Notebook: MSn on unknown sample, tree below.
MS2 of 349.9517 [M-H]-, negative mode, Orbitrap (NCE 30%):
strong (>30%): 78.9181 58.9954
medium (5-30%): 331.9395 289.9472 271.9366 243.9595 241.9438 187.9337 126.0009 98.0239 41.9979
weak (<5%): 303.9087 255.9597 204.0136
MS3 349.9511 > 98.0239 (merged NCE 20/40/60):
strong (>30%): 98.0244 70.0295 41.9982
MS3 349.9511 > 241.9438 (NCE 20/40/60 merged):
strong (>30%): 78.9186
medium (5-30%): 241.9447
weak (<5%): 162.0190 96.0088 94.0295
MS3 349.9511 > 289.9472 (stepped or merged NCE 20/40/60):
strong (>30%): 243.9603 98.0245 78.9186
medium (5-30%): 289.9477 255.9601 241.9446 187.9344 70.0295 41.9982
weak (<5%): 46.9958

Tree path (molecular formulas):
C11H13BrNO3S2- -(C7H9BrOS2)-> C4H4NO2-
C11H13BrNO3S2- -(C2H4S)-> C9H9BrNO3S-
Formula: C11H14BrNO3S2
Smiles: O=C(NCC1(O)CSCCSC1)c1ccc(Br)o1
